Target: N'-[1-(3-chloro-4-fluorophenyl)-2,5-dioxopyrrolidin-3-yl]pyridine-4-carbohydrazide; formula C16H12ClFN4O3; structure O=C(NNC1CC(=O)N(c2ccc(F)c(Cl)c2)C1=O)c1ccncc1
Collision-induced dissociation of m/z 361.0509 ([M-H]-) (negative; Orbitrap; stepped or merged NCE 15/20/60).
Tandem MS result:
pk 41.998 0.04
pk 57.009 0.06
pk 65.998 0.04
pk 96.008 0.03
pk 121.040 0.02
pk 136.051 1.00
pk 216.041 0.03
pk 239.002 0.11
